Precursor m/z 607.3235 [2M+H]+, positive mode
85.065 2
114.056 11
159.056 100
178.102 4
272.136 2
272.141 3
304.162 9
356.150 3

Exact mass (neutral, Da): 303.1583
Molecular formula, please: C16H21N3O3
Product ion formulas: 272.141 C15H18N3O2+; 159.056 C9H7N2O+; 114.056 C5H8NO2+
Putative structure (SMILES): COCCC1COCCN1C(=O)c1ccc2c(c1)ncn2C
Instrument: Bruker timsTOF Pro 2
Energy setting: 60 eV
CCS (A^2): 242.8
